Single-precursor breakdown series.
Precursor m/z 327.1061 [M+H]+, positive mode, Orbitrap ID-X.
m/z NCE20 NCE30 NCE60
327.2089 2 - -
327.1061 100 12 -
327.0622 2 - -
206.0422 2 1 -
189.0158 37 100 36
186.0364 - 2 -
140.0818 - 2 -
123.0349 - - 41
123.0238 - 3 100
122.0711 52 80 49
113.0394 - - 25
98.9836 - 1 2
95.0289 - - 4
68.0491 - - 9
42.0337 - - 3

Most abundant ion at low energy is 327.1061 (C14H14F3N4O2+); at high energy it is 123.0238 (C7H4FO+).
1. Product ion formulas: 189.0158 C8H4F3O2+, 123.0238 C7H4FO+, 122.0711 C6H8N3+
2. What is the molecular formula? C14H13F3N4O2
3. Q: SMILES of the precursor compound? O=C(NC1CCCn2ncnc21)c1ccccc1OC(F)(F)F
